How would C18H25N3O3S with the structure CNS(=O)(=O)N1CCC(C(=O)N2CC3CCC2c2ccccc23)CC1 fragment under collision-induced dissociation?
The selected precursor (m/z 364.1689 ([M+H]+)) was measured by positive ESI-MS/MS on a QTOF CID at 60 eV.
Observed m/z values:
80.049   3 C5H6N+
82.065   24 C5H8N+
84.081   14 C5H10N+
112.076   3 C6H10NO+
115.054   11 C9H7+
123.023   2
127.055   19 C10H7+
128.063   100 C10H8+
141.070   8 C11H9+
143.086   40 C11H11+
CCS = 185.3
